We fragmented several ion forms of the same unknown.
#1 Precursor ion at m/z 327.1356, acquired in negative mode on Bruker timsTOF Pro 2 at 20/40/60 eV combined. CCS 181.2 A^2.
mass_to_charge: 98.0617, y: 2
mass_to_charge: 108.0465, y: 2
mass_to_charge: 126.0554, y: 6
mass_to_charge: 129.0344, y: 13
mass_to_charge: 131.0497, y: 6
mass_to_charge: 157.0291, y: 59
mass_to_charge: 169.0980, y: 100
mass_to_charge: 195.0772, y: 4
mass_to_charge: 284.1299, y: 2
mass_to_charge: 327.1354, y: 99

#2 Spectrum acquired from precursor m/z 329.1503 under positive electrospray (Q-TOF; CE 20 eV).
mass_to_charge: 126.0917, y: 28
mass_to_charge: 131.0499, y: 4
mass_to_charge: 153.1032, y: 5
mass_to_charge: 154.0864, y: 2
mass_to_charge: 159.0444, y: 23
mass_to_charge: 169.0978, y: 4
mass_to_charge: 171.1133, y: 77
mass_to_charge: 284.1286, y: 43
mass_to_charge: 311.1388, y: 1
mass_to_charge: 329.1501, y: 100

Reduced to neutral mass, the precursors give 328.1429 from 327.1356 as [M-H]-, 328.1430 from 329.1503 as [M+H]+.
Empirical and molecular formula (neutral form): C18H20N2O4. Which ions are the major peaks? from the [M+H]+ precursor, 284.1286 C17H18NO3+; 171.1133 C8H15N2O2+; 159.0444 C10H7O2+; 153.1032 C8H13N2O+; 126.0917 C7H12NO+. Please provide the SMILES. NC(=O)C12CCOCC1CN(C(=O)Cc1cc3ccccc3o1)C2.
